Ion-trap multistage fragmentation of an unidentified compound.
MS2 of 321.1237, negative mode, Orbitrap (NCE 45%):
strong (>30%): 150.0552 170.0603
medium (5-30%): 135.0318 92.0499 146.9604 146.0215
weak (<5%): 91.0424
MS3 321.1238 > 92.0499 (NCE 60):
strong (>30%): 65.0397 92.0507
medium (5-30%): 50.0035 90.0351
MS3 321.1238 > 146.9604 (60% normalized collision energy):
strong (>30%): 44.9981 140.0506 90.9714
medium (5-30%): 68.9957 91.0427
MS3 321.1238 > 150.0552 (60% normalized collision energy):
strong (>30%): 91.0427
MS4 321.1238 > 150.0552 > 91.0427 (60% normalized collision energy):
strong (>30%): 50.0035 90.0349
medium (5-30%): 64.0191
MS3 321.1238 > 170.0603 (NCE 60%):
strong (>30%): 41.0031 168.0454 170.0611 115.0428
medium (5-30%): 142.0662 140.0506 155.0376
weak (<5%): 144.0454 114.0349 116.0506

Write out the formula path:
C19H17N2O3- -(C13H11NO3)-> C6H6N-
C19H17N2O3- -(C11H9NO)-> C8H8NO2- -(C2H3O2)-> C6H5N-
C19H17N2O3- -(C8H9NO2)-> C11H8NO-
adduct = [M-H]-
formula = C19H18N2O3
smiles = COC(=O)c1cccc(NC(=O)CCc2cccc3[nH]ccc23)c1
name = METHYL 3-[3-(1H-INDOL-4-YL)PROPANAMIDO]BENZOATE
